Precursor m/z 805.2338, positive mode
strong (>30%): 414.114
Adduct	[2M+Na]+
Neutral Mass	391.1231
Formula	C20H19F2NO5
Instrument	Bruker timsTOF Pro 2
Collision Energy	20 eV
Ccs	272.4
